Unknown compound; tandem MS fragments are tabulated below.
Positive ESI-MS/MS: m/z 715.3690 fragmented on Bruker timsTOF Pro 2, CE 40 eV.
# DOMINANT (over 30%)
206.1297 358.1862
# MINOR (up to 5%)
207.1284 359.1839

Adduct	[2M+H]+
Formula	C18H23N5O3
Smiles	COc1ncccc1C(=O)NC1CCCc2cn(CC(=O)N(C)C)nc21
